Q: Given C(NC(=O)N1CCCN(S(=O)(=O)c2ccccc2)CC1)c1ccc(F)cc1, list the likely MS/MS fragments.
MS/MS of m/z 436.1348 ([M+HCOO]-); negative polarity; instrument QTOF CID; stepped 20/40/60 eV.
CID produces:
141.0009	11
156.0123	13
182.0258	3
239.0862	100
390.1287	29
CCS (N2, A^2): 192.1
